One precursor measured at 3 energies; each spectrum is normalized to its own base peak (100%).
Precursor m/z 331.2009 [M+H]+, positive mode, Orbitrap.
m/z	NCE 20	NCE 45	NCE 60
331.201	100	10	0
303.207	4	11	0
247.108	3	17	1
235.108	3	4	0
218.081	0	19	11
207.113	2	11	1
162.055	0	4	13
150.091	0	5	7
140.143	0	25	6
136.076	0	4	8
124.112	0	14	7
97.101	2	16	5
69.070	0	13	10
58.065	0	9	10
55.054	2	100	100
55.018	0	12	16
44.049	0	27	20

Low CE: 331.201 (C19H27N2O3+) most intense. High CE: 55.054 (C4H7+) most intense.
Assign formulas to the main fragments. 303.207 C18H27N2O2+, 247.108 C13H15N2O3+, 218.081 C12H12NO3+, 207.113 C11H15N2O2+, 162.055 C9H8NO2+, 140.143 C9H18N+, 124.112 C8H14N+, 97.101 C7H13+. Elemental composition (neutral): C19H26N2O3. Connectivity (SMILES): CCOc1ccc(N2C(=O)CC(N3CCCCC3CC)C2=O)cc1.
